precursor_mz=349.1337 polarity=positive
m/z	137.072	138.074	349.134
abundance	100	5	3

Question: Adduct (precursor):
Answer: [M+H]+
Question: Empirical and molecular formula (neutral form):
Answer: C16H20N4O3S
Question: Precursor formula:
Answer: C16H21N4O3S+
Question: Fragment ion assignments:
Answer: 137.072 C7H9N2O+
Question: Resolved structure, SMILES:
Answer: Cc1nn(C)c(C)c1C(=O)N1CCC(c2ncc(C(=O)O)s2)CC1
Question: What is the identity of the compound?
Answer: 2-[1-(1,3,5-trimethyl-1H-pyrazole-4-carbonyl)piperidin-4-yl]-1,3-thiazole-5-carboxylic acid
Question: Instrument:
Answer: Bruker timsTOF Pro 2
Question: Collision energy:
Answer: 20 eV
Question: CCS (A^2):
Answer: 185.7
